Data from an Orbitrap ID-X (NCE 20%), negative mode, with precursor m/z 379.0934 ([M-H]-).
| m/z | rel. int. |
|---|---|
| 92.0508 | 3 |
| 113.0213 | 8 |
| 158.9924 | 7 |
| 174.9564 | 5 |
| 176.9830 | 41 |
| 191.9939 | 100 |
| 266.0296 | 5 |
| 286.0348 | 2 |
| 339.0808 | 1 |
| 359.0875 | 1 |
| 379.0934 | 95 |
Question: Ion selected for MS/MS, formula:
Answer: C18H17F2N2O3S-
Question: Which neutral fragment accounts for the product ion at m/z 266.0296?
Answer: C6H8FN
Question: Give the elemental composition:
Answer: C18H18F2N2O3S
Question: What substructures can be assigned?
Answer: amide; sulfonamide; benzene ring; piperidine; aryl fluoride
Question: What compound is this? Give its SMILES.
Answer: O=C(Nc1ccccc1)C1CCN(S(=O)(=O)c2cccc(F)c2F)CC1
